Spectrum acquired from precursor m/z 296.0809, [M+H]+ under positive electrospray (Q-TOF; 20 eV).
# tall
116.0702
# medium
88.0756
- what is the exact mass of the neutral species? 295.0724
- what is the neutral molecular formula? C13H14ClN3O3
- Can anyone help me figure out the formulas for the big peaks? 116.0702 C5H10NO2+; 88.0756 C4H10NO+
- Annotated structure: CC(C(=O)O)N(C)Cc1nc(-c2cccc(Cl)c2)no1
